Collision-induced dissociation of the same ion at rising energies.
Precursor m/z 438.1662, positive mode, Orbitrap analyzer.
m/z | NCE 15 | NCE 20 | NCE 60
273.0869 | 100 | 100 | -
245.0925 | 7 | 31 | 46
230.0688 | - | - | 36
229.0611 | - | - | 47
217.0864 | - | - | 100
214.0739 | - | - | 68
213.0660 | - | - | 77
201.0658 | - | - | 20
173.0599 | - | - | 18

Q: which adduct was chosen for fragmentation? [M+H]+
For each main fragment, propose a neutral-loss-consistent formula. 273.0869 C14H13N2O4+; 245.0925 C13H13N2O3+; 230.0688 C12H10N2O3+; 229.0611 C12H9N2O3+; 214.0739 C12H10N2O2+; 213.0660 C12H9N2O2+; 201.0658 C11H9N2O2+; 173.0599 C11H9O2+
Formula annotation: C23H23N3O6
Give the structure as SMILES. c1ccccc1CC(NC(=O)Cn1nc(-c2ccc(OC)c(OC)c2)ccc1=O)C(=O)O
